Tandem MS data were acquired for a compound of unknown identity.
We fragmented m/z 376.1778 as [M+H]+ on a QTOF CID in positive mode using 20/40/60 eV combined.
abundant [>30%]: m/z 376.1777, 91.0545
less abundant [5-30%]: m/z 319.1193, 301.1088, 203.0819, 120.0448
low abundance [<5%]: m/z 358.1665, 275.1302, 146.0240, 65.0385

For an [M+H]+ ion, the uncharged species has mass 376.1778 - 1.0073 = 375.1705 Da.
There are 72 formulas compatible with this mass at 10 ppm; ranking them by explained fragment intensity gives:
C19H26N3O3P -1.7 ppm, 100%
C13H23ClFN9O +1.9 ppm, 100%
C20H26ClN3O2 -2.2 ppm, 100%
C21H21N5O2 +2.7 ppm, 100%
Fragment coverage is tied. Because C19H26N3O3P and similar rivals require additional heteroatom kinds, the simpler C21H21N5O2 is chosen (+2.7 ppm; RDBE 14).
Taking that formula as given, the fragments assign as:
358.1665 C21H20N5O+, loss of water (H2O)
319.1193 C18H15N4O2+, loss of C3H7N
301.1088 C18H13N4O+, loss of C3H9NO
203.0819 C11H11N2O2+, loss of C10H11N3
146.0240 C8H4NO2+, loss of C13H18N4
120.0448 C7H6NO+, loss of C14H16N4O
91.0545 C7H7+, loss of C14H15N5O2; benzyl/tropylium
Fragment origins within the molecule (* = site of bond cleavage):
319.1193 *C(=O)Nc1ccc(C(=O)Nc2ccn(Cc3ccccc3)n2)cc1
203.0819 *C(=O)c1ccc(NC(=O)NC2CC2)cc1
146.0240 *C(=O)Nc1ccc(C(*)=O)cc1
91.0545 *Cc1ccccc1
Assigned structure O=C(Nc1ccc(C(=O)Nc2ccn(Cc3ccccc3)n2)cc1)NC1CC1; molecular formula C21H21N5O2.
